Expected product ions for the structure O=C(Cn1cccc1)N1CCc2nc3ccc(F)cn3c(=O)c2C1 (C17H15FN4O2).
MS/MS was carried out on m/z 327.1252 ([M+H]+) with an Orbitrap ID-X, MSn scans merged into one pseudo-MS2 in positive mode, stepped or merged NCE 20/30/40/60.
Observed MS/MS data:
76.0181 (17)
96.0243 (18)
114.0348 (98)
149.0509 (51) C8H6FN2+
175.0666 (45) C10H8FN2+
191.0614 (100) C10H8FN2O+
203.0615 (58) C11H8FN2O+
327.1250 (69) C17H16FN4O2+
